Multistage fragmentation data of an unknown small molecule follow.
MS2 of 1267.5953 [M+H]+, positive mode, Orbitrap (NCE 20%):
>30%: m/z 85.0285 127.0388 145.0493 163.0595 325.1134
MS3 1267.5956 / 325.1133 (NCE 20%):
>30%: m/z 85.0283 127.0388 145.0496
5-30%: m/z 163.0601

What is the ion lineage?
C59H95O29+, minus C47H74O19 gives C12H21O10+
1. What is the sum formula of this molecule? C59H94O29
2. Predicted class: Lipids and lipid-like molecules > Prenol lipids > Terpene glycosides
3. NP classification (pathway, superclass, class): Terpenoids / Triterpenoids
4. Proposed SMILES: CC1(C)CCC2(C(=O)OC3OC(COC4OC(CO)C(O)C(O)C4OC4OC(CO)C(O)C(O)C4O)C(O)C(OC4OC(CO)C(O)C(O)C4O)C3O)CCC3(C)C(=CCC4C5(C)CCC(OC6OCC(O)C(O)C6O)C(C)(C(=O)O)C5CCC43C)C2C1
